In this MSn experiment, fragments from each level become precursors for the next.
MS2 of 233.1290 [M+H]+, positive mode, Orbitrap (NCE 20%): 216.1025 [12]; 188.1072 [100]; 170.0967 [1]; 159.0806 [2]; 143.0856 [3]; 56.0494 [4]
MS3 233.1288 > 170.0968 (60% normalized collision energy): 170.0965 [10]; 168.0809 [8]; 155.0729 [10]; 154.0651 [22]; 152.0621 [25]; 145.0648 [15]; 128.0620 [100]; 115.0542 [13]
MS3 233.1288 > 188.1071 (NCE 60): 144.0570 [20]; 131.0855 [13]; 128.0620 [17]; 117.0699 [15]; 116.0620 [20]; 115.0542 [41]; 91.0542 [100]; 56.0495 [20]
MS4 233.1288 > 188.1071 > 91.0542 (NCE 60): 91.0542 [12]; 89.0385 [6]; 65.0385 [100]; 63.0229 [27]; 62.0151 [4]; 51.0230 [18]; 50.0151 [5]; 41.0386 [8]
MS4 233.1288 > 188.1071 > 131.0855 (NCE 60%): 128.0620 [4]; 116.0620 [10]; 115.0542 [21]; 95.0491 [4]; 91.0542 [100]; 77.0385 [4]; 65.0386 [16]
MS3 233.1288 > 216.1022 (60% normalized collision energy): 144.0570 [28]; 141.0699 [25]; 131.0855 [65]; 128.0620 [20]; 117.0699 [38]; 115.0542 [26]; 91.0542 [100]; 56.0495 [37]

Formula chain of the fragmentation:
C13H17N2O2+ -(CH5NO2)-> C12H12N+
C13H17N2O2+ -(CH3NO)-> C12H14NO+ -(C5H7NO)-> C7H7+
C13H17N2O2+ -(CH3NO)-> C12H14NO+ -(C2H3NO)-> C10H11+
C13H17N2O2+ -(H3N)-> C13H14NO2+
{"formula": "C13H16N2O2", "smiles": "CC1C(c2ccccc2)CC(=O)N1CC(N)=O", "name": "E1R"}
